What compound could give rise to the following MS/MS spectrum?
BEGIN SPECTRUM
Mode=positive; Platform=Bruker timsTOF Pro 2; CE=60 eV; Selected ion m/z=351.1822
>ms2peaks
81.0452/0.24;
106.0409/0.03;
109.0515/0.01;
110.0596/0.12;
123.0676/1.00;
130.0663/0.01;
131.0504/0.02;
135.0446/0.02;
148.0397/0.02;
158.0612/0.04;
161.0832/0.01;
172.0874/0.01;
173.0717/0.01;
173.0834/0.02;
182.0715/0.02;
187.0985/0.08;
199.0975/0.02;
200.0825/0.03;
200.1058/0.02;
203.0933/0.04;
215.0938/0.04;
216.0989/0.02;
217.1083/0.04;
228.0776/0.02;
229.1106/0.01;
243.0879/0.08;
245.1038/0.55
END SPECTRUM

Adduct [M+H]+ -> M = 351.1822 - 1.0073 = 350.1749 Da
Of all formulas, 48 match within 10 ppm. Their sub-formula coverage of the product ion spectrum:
C13H22N10S -0.1 ppm, 100%
C20H22N4O2 +1.8 ppm, 100%
C13H19FN10O +6.3 ppm, 100%
Tie-break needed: C20H22N4O2 = C13H22N10S on fragment coverage. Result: C20H22N4O2 (+1.8 ppm, RDBE 12).
Fragments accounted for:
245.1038 C12H13N4O2+, loss of C8H10
243.0879 C12H11N4O2+, loss of C8H12
217.1083 C11H13N4O+, loss of C9H10O
215.0938 C11H11N4O+, loss of C9H12O
203.0933 C10H11N4O+, loss of C10H12O
187.0985 C10H11N4+, loss of C10H12O2
123.0676 C5H7N4+, loss of C15H16O2
Thus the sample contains 5-({3-methoxy-4-[(4-methylphenyl)methoxy]phenyl}methyl)pyrimidine-2,4-diamine (C20H22N4O2), drawn as COc1cc(Cc2cnc(N)nc2N)ccc1OCc1ccc(C)cc1.
